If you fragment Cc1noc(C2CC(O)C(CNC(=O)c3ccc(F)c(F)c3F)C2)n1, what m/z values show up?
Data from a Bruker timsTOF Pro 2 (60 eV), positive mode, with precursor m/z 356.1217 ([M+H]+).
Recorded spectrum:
ABUNDANT (over 30%)	131.011 [C6H2F3+]	159.007
LESS ABUNDANT (5 to 30%)	77.040	79.055	81.015
LOW ABUNDANCE (up to 5%)	107.050
